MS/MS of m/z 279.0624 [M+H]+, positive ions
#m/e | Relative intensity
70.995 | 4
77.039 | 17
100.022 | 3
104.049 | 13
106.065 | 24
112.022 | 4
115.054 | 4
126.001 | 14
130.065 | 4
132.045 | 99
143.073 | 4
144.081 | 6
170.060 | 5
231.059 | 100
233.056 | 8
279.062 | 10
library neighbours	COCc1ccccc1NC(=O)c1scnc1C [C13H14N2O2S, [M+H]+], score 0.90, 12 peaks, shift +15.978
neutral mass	278.0548
candidate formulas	C7H13F3N2O4S (+1.1 ppm), C13H14N2OS2 (+1.3 ppm), C11H11N4O3P (-6.3 ppm), C13H11FN2O2S (+9.3 ppm); 54 CHNOPSFCl formulas within 10 ppm
formula	C13H14N2OS2
fragments	231.059 C12H11N2OS+, 132.045 C8H6NO+, 126.001 C5H4NOS+, 106.065 C7H8N+, 77.039 C6H5+
smiles	CSCc1ccccc1NC(=O)c1scnc1C
instrument	Bruker timsTOF Pro 2
collision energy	stepped 20/40/60 eV
ccs	163.7
